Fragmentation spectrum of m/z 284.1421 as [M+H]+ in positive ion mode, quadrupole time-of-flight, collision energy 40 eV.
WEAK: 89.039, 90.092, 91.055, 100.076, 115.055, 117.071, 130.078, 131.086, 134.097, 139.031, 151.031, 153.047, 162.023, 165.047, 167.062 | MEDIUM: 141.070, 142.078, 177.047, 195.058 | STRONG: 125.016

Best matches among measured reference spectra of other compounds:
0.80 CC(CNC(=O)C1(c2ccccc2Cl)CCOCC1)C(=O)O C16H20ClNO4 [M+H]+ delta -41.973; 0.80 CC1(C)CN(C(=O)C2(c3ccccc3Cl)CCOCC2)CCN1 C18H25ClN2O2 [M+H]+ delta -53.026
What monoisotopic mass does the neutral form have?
283.1339
Formulas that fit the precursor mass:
C13H21N3O2S (-2.2 ppm), C15H22ClNO2 (+3.2 ppm), C11H20F3N3S (+6.4 ppm), C8H19ClFN7O (+8.7 ppm); 23 CHNOPSFCl formulas within 10 ppm
Deduce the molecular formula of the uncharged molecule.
C15H22ClNO2
Ring/double-bond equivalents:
5
Propose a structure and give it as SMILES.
CC(CC(=O)NC(C)(C)CO)Cc1ccc(Cl)cc1
